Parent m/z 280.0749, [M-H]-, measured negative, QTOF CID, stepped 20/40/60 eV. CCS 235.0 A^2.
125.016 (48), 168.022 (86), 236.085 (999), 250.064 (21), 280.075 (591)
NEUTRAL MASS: 281.0819
FORMULA: C14H16ClNO3
FRAGMENTS: 236.085 C13H15ClNO-, 168.022 C8H7ClNO-, 125.016 C7H6Cl-
NEUTRAL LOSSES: CO2 (carbon dioxide) to 236.085
GROUPS: carboxylic acid; amide; benzene ring; pyrrolidine; aryl chloride
SMILES: Cc1ccc(C(=O)N2CCC(C)(C(=O)O)C2)cc1Cl
